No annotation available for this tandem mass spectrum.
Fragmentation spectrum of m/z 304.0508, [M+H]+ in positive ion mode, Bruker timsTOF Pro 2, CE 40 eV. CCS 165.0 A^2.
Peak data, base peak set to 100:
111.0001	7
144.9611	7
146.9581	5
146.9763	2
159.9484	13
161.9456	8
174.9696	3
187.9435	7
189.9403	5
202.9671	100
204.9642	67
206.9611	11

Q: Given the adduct [M+H]+, what is the neutral mass? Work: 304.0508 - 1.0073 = 303.0435 Da.
Candidate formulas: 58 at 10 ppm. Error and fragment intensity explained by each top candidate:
C13H15Cl2NO3 +2.1 ppm, 57%
C12H15ClNO4P +2.6 ppm, 57%
C7H16Cl2N5O2P +5.5 ppm, 51%
Result: C13H15Cl2NO3 (+2.1 ppm, RDBE 6). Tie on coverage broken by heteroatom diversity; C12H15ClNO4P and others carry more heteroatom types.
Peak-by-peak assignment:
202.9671 C8H5Cl2O2+, loss of C5H11NO
187.9435 C7H2Cl2O2+, loss of C6H14NO
159.9484 C6H2Cl2O+, loss of C7H14NO2
144.9611 C6H3Cl2+, loss of C7H13NO3
111.0001 C6H4Cl+, loss of C7H12ClNO3
Output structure COc1cc(Cl)c(Cl)cc1C(=O)NC1CCCC1O, formula C13H15Cl2NO3.
